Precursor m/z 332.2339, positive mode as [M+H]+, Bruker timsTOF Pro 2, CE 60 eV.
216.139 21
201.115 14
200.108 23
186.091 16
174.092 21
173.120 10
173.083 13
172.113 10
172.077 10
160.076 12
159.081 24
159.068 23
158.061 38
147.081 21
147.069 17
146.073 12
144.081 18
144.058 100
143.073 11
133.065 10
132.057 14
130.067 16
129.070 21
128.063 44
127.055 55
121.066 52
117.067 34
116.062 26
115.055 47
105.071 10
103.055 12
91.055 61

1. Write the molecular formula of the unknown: C19H29N3O2
2. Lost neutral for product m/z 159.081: C8H19N3O
3. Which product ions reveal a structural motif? 91.055 = benzyl/tropylium
4. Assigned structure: COc1cccc(C2C(NC(=O)N(C)C(C)C)CCN2C2CC2)c1
